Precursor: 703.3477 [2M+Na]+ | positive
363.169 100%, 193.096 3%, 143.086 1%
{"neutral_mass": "340.1787", "formula": "C20H24N2O3", "rdbe": "10", "groups": "amide, benzene ring, furan", "smiles": "O=C(CCCNC(=O)C1CC1)NC(c1cc2ccccc2o1)C1CC1", "instrument": "Bruker timsTOF Pro 2", "collision_energy": "60 eV", "ccs": "254.7"}
